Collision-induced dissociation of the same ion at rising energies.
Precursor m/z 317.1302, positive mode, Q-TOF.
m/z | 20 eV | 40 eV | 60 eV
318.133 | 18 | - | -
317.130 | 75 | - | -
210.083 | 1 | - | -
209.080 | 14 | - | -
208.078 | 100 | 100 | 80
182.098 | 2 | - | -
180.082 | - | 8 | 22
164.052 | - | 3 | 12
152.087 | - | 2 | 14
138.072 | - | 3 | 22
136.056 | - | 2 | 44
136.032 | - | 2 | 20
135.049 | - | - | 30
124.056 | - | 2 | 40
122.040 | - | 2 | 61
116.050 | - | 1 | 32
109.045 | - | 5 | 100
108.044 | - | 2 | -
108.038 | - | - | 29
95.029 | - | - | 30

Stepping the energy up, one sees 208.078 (C11H11FNO2+) lose its lead to 109.045 (C7H6F+).
Adduct: [M+H]+
Fragments: 208.078 C11H11FNO2+, 180.082 C10H11FNO+, 164.052 C9H7FNO+, 152.087 C9H11FN+, 138.072 C8H9FN+, 136.056 C8H7FN+, 136.032 C8H5FO+, 135.049 C8H6FN+
Formula: C17H17FN2O3
Smiles: O=C(Nc1ccccc1O)c1ccc(N2CCOCC2)c(F)c1
